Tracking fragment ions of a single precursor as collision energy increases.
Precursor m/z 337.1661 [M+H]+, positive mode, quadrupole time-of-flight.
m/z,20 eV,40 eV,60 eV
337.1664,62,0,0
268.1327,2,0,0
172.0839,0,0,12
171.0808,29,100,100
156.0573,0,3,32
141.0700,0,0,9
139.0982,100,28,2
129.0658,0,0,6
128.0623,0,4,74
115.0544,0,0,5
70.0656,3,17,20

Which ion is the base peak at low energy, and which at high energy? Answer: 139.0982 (C6H11N4+) and 171.0808 (C12H11O+), respectively.
Which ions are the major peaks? 171.0808 C12H11O+, 139.0982 C6H11N4+, 128.0623 C10H8+, 70.0656 C4H8N+
Assigned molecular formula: C19H20N4O2
Which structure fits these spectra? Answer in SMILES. COc1ccc2cccc(CC(=O)N3CCC(n4cncn4)C3)c2c1
